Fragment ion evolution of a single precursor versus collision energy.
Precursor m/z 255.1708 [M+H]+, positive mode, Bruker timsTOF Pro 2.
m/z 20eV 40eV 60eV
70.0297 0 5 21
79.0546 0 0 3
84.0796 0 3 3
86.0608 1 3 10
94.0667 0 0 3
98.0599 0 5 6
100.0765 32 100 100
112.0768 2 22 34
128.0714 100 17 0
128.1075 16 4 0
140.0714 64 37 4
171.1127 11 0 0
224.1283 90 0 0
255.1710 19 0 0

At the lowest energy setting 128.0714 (C6H10NO2+) is the base peak; at the highest, 100.0765 (C5H10NO+) is.
FRAGMENTS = 224.1283 C12H18NO3+; 171.1127 C8H15N2O2+; 140.0714 C7H10NO2+; 128.1075 C7H14NO+; 128.0714 C6H10NO2+; 112.0768 C6H10NO+; 100.0765 C5H10NO+; 86.0608 C4H8NO+
FORMULA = C13H22N2O3
SMILES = CNC(=O)CCCC(=O)N1CCOCC1C1CC1
